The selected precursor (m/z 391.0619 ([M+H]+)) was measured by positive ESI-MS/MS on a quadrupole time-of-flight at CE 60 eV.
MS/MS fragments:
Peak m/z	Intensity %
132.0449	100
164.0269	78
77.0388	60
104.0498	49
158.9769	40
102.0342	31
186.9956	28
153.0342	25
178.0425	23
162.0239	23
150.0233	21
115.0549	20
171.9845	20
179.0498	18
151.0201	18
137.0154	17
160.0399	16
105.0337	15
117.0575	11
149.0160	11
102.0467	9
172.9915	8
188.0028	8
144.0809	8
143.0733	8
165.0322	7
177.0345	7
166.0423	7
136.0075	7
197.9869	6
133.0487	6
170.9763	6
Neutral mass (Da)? 390.0538
What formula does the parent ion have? C19H17Cl2N2O3+
Fragment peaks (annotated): 164.0269 C9H7ClN+; 132.0449 C8H6NO+; 77.0388 C6H5+
Fragment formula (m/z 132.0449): C8H6NO+
The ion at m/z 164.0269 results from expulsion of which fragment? C10H10ClNO3
Substructure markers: 77.0388 = phenyl
Elemental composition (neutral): C19H16Cl2N2O3
double_bond_equivalents: 12
Detected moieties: amide, benzene ring, morpholine, aryl chloride
Structure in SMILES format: O=C(Cc1noc2ccccc12)N1CCOC(c2ccc(Cl)c(Cl)c2)C1
